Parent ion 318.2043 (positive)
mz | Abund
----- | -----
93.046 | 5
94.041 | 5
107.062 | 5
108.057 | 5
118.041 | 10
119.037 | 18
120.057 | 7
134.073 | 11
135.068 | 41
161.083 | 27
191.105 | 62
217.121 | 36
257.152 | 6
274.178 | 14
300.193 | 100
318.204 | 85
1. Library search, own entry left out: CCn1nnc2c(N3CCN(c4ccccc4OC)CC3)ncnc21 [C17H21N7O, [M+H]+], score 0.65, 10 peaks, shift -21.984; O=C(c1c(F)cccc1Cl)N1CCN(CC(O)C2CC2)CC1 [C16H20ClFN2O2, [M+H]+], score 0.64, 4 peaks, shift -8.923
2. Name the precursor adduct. [M+H]+
3. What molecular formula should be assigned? C15H23N7O
4. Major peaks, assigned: 300.193 C15H22N7+; 274.178 C13H20N7+; 257.152 C13H17N6+; 217.121 C10H13N6+; 191.105 C8H11N6+; 119.037 C5H3N4+; 107.062 C6H7N2+
5. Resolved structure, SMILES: CCn1nnc2c(N3CCN(CC(O)C4CC4)CC3)ncnc21
6. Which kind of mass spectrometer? Bruker timsTOF Pro 2
7. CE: stepped 20/40/60 eV
8. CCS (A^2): 182.1
